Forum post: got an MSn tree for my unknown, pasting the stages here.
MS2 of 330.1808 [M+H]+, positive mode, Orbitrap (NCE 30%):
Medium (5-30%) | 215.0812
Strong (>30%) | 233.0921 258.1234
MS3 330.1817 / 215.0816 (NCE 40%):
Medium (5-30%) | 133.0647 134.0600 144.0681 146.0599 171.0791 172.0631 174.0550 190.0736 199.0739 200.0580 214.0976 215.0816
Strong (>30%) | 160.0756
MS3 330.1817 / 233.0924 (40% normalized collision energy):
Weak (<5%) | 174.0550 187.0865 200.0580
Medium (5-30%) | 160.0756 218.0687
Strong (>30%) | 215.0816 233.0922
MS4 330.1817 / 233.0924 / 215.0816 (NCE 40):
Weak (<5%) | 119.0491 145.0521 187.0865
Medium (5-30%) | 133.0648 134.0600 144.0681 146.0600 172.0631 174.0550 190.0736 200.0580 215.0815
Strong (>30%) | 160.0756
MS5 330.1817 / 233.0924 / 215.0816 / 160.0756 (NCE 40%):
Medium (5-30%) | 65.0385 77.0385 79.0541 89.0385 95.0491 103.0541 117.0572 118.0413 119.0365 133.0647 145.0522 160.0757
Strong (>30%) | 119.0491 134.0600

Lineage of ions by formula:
C18H24N3O3+, minus C6H13NO gives C12H11N2O2+
formula: C18H23N3O3
smiles: CC1(C)COCCN1C(=O)c1nc(-c2cccc(OC)c2)[nH]c1C
